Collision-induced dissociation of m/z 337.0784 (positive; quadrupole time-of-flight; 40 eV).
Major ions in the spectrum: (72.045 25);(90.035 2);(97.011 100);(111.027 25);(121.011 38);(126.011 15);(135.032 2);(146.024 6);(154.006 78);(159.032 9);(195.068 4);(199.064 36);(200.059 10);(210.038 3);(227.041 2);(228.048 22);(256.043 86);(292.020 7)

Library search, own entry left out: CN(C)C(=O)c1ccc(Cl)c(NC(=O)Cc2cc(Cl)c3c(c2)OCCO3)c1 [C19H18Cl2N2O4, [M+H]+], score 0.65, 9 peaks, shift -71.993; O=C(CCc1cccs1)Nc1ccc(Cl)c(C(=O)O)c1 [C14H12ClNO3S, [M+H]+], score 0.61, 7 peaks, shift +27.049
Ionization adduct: [M+H]+
What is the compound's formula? C16H17ClN2O2S
Peak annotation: 256.043 C14H10NO2S+, 199.064 C9H12ClN2O+, 154.006 C7H5ClNO+, 121.011 C7H5S+, 97.011 C5H5S+
SMILES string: CN(C)C(=O)c1ccc(Cl)c(NC(=O)CCc2ccsc2)c1
Any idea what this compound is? 4-chloro-N,N-dimethyl-3-[3-(thiophen-3-yl)propanamido]benzamide
